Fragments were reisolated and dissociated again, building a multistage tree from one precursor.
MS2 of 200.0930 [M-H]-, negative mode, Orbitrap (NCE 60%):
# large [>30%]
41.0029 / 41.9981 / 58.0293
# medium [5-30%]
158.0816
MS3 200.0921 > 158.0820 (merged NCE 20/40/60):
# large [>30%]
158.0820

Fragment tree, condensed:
C9H14NO4- -(C2H2O)-> C7H12NO3-
Q: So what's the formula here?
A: C9H15NO4
Q: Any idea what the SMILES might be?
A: CC(=O)NC(C(=O)O)C1CCOCC1
